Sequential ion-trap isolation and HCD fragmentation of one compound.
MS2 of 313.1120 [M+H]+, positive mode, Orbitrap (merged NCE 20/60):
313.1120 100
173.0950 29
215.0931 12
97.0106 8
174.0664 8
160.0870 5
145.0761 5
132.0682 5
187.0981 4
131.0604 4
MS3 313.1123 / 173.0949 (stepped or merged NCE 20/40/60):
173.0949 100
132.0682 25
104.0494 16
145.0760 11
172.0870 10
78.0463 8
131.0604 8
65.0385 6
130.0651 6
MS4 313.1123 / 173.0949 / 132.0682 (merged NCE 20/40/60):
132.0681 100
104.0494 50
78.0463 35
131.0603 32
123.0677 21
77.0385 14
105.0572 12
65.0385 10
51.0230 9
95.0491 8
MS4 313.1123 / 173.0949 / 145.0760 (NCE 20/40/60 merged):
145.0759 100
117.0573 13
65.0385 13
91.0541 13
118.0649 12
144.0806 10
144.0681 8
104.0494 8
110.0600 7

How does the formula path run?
C16H17N4OS+, minus C6H6NOS gives C10H11N3+, minus C2H3N gives C8H8N2+
C16H17N4OS+, minus C6H6NOS gives C10H11N3+, minus CH2N gives C9H9N2+
- Top-ranked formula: C16H16N4OS
- Propose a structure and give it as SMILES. Cn1cc(-c2cc(CNC(=O)Cc3cccs3)ccn2)cn1
